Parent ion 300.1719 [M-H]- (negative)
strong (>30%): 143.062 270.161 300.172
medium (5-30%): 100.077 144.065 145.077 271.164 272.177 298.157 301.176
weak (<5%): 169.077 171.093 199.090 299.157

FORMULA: C17H23N3O2
FRAGMENTS: 272.177 C16H22N3O-, 270.161 C16H20N3O-, 145.077 C9H9N2-, 143.062 C9H7N2-, 100.077 C5H10NO-
GROUPS: amide; alcohol; benzene ring; pyridine
SMILES: CC(C)(C)C(=O)NCCNc1nc2ccccc2cc1CO
INSTRUMENT: Bruker timsTOF Pro 2
COLLISION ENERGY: 20/40/60 eV combined
CCS: 173.3
